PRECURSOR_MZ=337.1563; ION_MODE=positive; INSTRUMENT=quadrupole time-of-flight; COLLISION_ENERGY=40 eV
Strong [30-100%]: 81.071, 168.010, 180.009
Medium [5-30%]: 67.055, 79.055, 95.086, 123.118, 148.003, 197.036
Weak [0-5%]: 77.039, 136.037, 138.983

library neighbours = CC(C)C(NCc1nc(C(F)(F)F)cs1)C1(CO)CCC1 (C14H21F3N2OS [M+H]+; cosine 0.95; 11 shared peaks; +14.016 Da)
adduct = [M+H]+
candidate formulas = C17H21FN2O4 (+1.5 ppm), C14H26Cl2N4O (+2.0 ppm), C15H23F3N2OS (+2.1 ppm), C16H26ClFO4 (-4.0 ppm); 49 CHNOPSFCl formulas within 10 ppm
formula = C15H23F3N2OS
fragments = 197.036 C6H8F3N2S+; 180.009 C6H5F3NS+; 168.010 C5H5F3NS+; 123.118 C9H15+; 95.086 C7H11+; 81.071 C6H9+; 67.055 C5H7+
smiles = Cc1nc(C(F)(F)F)c(CNC(CCO)C2CCCCC2)s1
